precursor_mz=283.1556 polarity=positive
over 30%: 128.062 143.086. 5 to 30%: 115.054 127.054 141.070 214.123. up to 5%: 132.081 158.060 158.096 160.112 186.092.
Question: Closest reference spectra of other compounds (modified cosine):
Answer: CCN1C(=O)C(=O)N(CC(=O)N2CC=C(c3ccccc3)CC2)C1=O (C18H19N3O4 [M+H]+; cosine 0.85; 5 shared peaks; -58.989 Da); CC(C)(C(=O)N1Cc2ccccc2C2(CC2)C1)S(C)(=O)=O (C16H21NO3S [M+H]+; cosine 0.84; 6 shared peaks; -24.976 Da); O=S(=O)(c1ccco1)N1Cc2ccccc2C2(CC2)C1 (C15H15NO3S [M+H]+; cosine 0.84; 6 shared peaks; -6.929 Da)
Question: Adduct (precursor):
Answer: [M+H]+
Question: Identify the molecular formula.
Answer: C16H18N4O
Question: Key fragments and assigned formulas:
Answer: 214.123 C14H16NO+, 143.086 C11H11+, 128.062 C10H8+
Question: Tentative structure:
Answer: c12ccccc1CN(C(=O)CCn1cncn1)CC21CC1
Question: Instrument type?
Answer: Bruker timsTOF Pro 2
Question: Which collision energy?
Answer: 40 eV
Question: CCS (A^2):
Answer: 170.6
